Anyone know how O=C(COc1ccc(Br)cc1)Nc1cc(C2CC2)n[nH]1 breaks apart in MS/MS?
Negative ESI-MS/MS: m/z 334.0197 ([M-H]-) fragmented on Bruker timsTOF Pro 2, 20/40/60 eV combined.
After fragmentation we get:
S, 30-100%: m/z 334.0211 [C14H13BrN3O2-] 276.0150 [C12H11BrN3-] 170.9451 [C6H4BrO-] 78.9197 [Br-]
M, 5-30%: m/z 162.0671 [C8H8N3O-]
